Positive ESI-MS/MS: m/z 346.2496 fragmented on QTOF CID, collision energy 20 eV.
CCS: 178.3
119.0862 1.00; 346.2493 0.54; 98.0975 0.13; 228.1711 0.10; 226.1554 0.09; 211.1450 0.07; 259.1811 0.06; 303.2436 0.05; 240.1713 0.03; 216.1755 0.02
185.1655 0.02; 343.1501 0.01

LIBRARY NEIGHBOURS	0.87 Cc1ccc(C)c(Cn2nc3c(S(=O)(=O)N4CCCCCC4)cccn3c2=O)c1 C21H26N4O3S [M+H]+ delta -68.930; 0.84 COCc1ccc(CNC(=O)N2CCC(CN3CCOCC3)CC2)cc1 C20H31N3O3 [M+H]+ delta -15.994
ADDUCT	[M+H]+
NEUTRAL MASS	345.2416
FORMULA	C20H31N3O2
FRAGMENTS	228.1711 C11H22N3O2+; 119.0862 C9H11+; 98.0975 C6H12N+
SMILES	Cc1ccc(CNC(=O)N2CCC(CN3CCOCC3)CC2)c(C)c1
